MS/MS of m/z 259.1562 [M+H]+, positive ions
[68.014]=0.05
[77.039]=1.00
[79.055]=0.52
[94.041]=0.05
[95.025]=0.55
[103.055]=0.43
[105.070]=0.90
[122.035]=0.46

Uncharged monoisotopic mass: 258.1481. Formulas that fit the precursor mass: C14H18N4O (+3.3 ppm), C13H23ClN2O (-3.7 ppm), C8H20F2N4O3 (-5.5 ppm), C9H18F4N4 (+8.4 ppm); 11 CHNOPSFCl formulas within 10 ppm. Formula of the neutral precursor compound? C14H18N4O. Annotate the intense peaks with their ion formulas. 105.070 C8H9+; 95.025 C4H3N2O+; 77.039 C6H5+. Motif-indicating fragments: 77.039 = phenyl. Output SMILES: Cc1ccccc1CNc1[nH]ncc1C(=O)N(C)C. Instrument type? Bruker timsTOF Pro 2. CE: 60 eV. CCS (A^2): 161.9.
